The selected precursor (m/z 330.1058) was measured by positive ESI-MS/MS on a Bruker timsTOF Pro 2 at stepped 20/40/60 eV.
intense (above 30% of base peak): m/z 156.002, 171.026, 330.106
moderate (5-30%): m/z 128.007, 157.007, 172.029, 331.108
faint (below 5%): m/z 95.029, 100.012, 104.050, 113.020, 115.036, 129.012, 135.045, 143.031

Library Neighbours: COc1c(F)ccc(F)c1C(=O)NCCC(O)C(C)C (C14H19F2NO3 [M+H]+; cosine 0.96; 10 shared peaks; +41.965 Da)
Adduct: [M+H]+
Candidate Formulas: C11H19Cl2F2N5 (-0.1 ppm), C12H11N9O3 (+0.1 ppm), C17H13F2N3O2 (+2.9 ppm), C10H21FN3O4PS (+3.3 ppm); 61 CHNOPSFCl formulas within 10 ppm
Formula: C17H13F2N3O2
Diagnostic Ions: 135.045 = methylenedioxybenzyl or methoxybenzoyl
Smiles: COc1c(F)ccc(F)c1C(=O)Nc1cnn(-c2ccccc2)c1
Name: 3,6-difluoro-2-methoxy-N-(1-phenyl-1H-pyrazol-4-yl)benzamide
